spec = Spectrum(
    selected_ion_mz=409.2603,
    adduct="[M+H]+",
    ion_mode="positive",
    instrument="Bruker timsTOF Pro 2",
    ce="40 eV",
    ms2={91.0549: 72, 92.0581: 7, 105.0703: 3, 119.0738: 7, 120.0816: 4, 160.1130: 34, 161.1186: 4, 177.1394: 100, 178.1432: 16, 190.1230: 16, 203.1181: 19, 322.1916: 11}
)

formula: C24H32N4O2
smiles: O=C(NCc1ccc(CN2CCC(O)C2)cc1)NC1CCN(Cc2ccccc2)C1
